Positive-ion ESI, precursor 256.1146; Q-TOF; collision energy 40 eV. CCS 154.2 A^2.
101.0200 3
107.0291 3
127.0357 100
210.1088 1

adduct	[M+H]+
candidate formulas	C13H15F2NO2 (+0.9 ppm), C6H15F2N7S (-1.8 ppm), C10H22ClNO2S (+5.3 ppm); 16 CHNOPSFCl formulas within 10 ppm
formula	C13H15F2NO2
smiles	O=C(O)C1CCCN(Cc2cc(F)ccc2F)C1
